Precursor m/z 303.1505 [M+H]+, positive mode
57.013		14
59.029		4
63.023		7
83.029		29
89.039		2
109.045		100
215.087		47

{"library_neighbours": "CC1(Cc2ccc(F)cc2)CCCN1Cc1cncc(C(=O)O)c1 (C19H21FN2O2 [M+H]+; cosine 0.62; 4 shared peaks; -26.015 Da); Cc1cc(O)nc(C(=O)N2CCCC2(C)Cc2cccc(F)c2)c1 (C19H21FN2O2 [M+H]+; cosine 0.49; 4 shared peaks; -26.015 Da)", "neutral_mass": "302.1431", "formula": "C17H19FN2O2", "fragments": "215.087 C14H12FO+; 109.045 C7H6F+; 63.023 C5H3+", "class": "Carboxylic acids and derivatives / Amino acids, peptides, and analogues", "smiles": "CC(NCc1ccc(OCc2cccc(F)c2)cc1)C(N)=O", "name": "Safinamide", "instrument": "Orbitrap ID-X, MSn scans merged into one pseudo-MS2", "collision_energy": "NCE 15/20/40/60 merged"}
